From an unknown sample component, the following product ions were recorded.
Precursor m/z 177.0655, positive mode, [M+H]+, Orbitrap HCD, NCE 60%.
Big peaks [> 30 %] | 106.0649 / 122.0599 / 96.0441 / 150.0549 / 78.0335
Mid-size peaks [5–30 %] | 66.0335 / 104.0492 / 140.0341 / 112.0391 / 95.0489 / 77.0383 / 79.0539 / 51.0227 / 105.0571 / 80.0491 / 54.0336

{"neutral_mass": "176.0586", "formula": "C9H8N2O2", "groups": "carboxylic acid; pyridine; imidazole", "smiles": "Cc1ncn2ccc(C(=O)O)cc12"}
